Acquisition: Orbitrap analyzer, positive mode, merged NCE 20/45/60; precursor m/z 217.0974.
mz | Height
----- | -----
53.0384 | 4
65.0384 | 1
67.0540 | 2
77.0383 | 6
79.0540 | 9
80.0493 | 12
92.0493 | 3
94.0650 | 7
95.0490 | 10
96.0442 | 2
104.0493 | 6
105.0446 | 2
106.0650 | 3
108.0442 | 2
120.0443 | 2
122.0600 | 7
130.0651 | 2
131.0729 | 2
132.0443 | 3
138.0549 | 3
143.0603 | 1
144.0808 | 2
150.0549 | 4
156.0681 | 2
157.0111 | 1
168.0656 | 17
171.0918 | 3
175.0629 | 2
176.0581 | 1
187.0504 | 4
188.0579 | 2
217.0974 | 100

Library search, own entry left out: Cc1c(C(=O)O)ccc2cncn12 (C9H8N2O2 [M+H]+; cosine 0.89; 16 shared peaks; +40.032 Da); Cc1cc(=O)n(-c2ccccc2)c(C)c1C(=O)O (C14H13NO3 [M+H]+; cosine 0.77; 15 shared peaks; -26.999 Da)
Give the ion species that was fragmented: [M+H]+
Formulas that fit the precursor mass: C12H12N2O2 (+1.1 ppm), C7H15F3N2S (-3.1 ppm), C9H16ClF3 (+4.0 ppm), C9H13FN2O3 (-4.2 ppm)
Anyone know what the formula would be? C12H12N2O2
Label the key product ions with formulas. 187.0504 C10H7N2O2+
Identify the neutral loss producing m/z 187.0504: C2H6
SMILES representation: Cc1c(C(=O)O)ccc2cnc(C3CC3)n12
